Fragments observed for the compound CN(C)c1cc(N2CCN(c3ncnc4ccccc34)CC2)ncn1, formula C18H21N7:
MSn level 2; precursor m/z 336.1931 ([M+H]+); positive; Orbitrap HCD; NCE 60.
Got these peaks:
mass 44.0494 i 4; mass 95.0603 i 19; mass 145.0760 i 10; mass 165.1135 i 26; mass 172.0869 i 35; mass 176.1057 i 5; mass 191.1291 i 100; mass 198.1026 i 11
